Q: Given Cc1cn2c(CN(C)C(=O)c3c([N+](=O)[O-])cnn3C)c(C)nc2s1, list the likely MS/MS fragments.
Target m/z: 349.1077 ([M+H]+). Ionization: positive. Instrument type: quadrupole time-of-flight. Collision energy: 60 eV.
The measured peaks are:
above 30% of base peak:
165.049
5-30%:
151.033, 83.024, 125.022, 153.049, 124.022, 139.033, 80.037, 167.044
below 5%:
138.037, 79.030, 73.011
CCS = 174.7
